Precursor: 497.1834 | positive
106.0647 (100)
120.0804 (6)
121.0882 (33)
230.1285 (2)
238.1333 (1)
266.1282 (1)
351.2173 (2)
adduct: [M+H]+
candidate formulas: C21H32F3N2O4PS (-2.3 ppm), C25H28N4O5S (-3.9 ppm), C19H36Cl2F2N2O4S (+4.1 ppm); 182 CHNOPSFCl formulas within 5 ppm
formula: C25H28N4O5S
fragments: 121.0882 C8H11N+, 120.0804 C8H10N+, 106.0647 C7H8N+
smiles: CCCc1nn2c(c1-c1ccc(OC)c(S(=O)(=O)Nc3ccc(CC)cc3)c1)NC(=O)CCC2=O
instrument: Orbitrap ID-X
collision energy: 60% (normalized)
